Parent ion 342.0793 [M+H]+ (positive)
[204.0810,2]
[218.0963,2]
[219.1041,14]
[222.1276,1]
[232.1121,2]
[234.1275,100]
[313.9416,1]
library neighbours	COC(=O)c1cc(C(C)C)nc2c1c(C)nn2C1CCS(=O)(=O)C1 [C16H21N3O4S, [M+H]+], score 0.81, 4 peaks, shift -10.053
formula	C18H15NO4S
smiles	C#CC1OC(=O)N(S(=O)(=O)c2ccc(C)cc2)c2cccc(C)c21
instrument	Orbitrap ID-X
collision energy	NCE 15%
